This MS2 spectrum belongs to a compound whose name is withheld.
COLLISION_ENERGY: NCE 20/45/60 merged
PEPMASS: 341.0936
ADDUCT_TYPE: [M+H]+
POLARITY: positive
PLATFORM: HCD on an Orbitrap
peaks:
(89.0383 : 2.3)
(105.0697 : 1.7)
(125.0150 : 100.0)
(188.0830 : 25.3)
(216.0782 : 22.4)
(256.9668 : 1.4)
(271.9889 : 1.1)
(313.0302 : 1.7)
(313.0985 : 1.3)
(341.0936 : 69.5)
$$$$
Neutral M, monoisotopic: 340.0866. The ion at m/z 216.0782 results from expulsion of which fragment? C7H6Cl. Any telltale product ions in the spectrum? 125.0150 = chlorobenzyl. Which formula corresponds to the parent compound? C20H17ClO3. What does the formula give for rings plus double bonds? 12. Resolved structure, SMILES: O=c1oc2cc(OCc3ccccc3Cl)ccc2c2c1CCCC2.
